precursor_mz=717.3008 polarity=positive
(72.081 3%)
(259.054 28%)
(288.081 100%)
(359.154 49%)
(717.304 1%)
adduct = [2M+H]+
formula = C18H22N4O2S
smiles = C(=O)(Nc1cccc(C)c1C(=O)N1CCCC1)c1csc(CCN)n1
instrument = Bruker timsTOF Pro 2
collision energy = stepped 20/40/60 eV
ccs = 252.4
